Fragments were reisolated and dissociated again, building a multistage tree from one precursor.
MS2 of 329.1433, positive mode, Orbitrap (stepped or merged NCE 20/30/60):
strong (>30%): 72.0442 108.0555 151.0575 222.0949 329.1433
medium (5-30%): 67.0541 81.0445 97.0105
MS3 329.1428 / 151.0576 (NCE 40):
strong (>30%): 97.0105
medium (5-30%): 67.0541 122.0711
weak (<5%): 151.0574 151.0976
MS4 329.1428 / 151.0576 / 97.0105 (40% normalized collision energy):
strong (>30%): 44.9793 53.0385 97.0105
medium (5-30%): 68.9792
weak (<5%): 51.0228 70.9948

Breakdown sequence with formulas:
C17H21N4OS+, minus C8H10N4O gives C9H11S+, minus C4H6 gives C5H5S+
Q: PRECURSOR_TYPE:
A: [M+H]+
Q: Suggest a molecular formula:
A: C17H20N4OS
Q: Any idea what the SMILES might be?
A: O=C(NCCn1ccn2nccc12)C1(c2cccs2)CCCC1
